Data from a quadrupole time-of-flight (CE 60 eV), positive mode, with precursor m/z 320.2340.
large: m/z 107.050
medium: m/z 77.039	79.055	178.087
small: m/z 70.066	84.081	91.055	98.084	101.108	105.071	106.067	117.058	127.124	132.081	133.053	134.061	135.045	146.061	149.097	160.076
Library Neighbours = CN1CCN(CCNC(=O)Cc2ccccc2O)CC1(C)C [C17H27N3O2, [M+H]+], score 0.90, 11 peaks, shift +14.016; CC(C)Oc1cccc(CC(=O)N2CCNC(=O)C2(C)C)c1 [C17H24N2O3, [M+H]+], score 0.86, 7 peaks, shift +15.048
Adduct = [M+H]+
Formula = C18H29N3O2
Precursor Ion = C18H30N3O2+
Fragments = 178.087 C10H12NO2+; 133.053 C8H7NO+; 132.081 C9H10N+; 107.050 C7H7O+; 106.067 C7H8N+; 105.071 C8H9+; 79.055 C6H7+; 77.039 C6H5+
Diagnostic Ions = 91.055 = benzyl/tropylium; 77.039 = phenyl
Smiles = CC(C)Oc1ccccc1CC(=O)NCCN1CCN(C)CC1
